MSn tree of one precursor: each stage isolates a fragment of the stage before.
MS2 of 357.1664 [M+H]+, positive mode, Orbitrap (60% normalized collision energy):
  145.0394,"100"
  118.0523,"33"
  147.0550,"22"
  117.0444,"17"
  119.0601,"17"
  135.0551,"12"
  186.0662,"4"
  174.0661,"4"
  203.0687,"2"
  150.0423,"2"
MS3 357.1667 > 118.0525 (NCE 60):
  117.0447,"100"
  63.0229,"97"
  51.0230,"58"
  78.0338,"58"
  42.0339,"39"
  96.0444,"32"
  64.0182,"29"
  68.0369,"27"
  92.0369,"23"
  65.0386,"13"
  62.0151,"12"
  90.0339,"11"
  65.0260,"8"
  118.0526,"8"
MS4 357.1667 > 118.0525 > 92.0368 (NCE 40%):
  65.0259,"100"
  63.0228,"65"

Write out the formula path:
C17H21N6O3+ -(C10H15N4O3)-> C7H6N2+ -(C2H2)-> C5H4N2+
So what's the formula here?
C17H20N6O3
Assigned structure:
CCn1c(C2CC(OC)CN2C(=O)c2ccc3nccn3c2)n[nH]c1=O
